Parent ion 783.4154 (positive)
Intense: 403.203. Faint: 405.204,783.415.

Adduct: [2M+Na]+
Formula: C20H32N2O3S
Rdbe: 6
Instrument: Bruker timsTOF Pro 2
Collision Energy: 20 eV
Ccs: 276.1
